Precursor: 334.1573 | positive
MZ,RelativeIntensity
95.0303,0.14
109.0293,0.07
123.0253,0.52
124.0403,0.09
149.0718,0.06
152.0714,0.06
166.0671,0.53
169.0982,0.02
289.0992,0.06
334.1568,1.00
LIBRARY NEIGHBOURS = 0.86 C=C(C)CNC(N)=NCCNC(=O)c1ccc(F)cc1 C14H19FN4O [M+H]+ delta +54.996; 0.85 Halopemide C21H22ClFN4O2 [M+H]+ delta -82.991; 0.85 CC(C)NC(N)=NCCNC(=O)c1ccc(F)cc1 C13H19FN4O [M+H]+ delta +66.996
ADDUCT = [M+H]+
NEUTRAL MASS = 333.1489
CANDIDATE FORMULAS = C12H24ClN7S (-0.7 ppm), C11H22F3N3O5 (-3.4 ppm), C17H20FN3O3 (+3.5 ppm), C9H24FN5O5S (+5.4 ppm); 47 CHNOPSFCl formulas within 10 ppm
FORMULA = C17H20FN3O3
NEUTRAL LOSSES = C2H7N (dimethylamine or ethylamine) to 289.0992
SMILES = CN(C)Cc1ccoc1C(=O)NCCNC(=O)c1ccc(F)cc1
INSTRUMENT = Bruker timsTOF Pro 2
COLLISION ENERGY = 20/40/60 eV combined
CCS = 176.0
